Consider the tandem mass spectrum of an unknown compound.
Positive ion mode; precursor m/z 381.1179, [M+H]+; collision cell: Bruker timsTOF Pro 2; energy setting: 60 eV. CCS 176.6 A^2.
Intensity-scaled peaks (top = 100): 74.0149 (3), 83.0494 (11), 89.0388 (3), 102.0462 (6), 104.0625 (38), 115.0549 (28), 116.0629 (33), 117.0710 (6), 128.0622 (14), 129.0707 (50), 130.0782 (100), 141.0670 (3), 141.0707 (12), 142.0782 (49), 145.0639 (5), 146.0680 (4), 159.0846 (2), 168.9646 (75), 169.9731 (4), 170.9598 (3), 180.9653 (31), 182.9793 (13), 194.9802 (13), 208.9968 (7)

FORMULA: C18H25BrN2O2
GROUPS: amide, secondary amine, benzene ring, pyrrolidine, aryl bromide
SMILES: CNCC1CCN(C(=O)C2(c3cccc(Br)c3)CCOCC2)C1
